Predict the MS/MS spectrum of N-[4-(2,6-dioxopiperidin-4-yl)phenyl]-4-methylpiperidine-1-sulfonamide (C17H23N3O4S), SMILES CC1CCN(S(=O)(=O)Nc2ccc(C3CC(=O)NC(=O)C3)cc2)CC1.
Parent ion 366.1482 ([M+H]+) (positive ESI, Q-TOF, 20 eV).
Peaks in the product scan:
peak_mz    intensity  assignment
98.0967    42         C6H12N+
100.1120   5          C6H14N+
160.0766   6          C10H10NO+
161.0735   2          C6H13N2OS+
162.0589   11         C6H12NO2S+
175.0875   3          C10H11N2O+
190.1474   11
203.0825   91         C11H11N2O2+
243.1502   5
302.1870   51
366.1491   100        C17H24N3O4S+
CCS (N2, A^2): 180.5
